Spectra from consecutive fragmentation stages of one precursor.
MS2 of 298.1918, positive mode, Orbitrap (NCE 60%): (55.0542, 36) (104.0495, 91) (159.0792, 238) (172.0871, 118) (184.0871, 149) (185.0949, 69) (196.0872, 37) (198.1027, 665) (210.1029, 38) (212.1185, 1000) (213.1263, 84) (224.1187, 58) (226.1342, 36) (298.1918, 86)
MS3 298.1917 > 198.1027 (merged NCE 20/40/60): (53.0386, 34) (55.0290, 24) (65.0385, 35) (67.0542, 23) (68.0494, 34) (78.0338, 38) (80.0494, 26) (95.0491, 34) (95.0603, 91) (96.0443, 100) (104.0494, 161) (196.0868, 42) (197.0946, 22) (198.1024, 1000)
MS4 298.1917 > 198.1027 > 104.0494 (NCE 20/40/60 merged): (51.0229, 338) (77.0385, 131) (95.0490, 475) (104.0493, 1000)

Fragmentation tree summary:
C18H24N3O+ -(C6H12O)-> C12H12N3+
{"adduct": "[M+H]+", "formula": "C18H23N3O", "smiles": "c1ccc(-c2nnc3n2CCCCC3C2CCOCC2)cc1"}
